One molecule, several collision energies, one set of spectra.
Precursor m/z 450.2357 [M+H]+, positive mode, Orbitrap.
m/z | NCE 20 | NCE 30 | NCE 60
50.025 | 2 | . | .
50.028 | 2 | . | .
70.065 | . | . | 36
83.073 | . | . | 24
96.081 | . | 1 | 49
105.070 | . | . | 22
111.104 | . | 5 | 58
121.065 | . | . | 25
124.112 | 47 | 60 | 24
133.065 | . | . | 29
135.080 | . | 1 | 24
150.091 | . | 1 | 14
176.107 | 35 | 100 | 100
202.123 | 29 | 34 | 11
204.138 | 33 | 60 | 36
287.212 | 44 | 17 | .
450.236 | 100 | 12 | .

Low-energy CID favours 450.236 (C24H31F3N3O2+), whereas high-energy CID favours 176.107 (C11H14NO+).
Fragments: 287.212 C18H27N2O+; 204.138 C13H18NO+; 202.123 C13H16NO+; 176.107 C11H14NO+; 150.091 C9H12NO+; 135.080 C9H11O+; 133.065 C9H9O+; 124.112 C8H14N+
Formula: C24H30F3N3O2
Smiles: FC(F)(F)c1ccc(OC2CCN(C3CCN(CCOc4ccccc4)CC3)CC2)nc1
